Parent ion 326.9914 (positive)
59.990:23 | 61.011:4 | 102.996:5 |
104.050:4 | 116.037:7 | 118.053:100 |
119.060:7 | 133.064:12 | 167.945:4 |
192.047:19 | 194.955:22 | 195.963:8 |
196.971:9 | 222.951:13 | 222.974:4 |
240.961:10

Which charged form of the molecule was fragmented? [M+H]+. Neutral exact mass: 325.9837. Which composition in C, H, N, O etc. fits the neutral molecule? C11H11BrN4OS. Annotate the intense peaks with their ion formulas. 167.945 C6H3BrN+; 61.011 C2H5S+. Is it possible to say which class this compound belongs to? Thioethers / Aryl thioethers. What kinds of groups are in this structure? aniline nitrogen, thioether, benzene ring, aryl bromide. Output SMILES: c1(-c2n[nH]c(SCC)nc2=O)cc(Br)ccc1N. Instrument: Orbitrap ID-X. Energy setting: NCE 60.
